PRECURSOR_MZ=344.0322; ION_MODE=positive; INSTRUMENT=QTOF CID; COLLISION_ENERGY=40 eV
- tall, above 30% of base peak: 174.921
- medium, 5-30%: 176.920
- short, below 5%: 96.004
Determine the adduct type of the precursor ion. [M+H]+
Empirical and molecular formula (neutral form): C14H18BrNO2S
Detected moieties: carboxylic acid, tertiary amine, pyrrolidine, thiophene, aryl bromide
Structural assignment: O=C(O)C1CC2CCCCC2N1Cc1sccc1Br
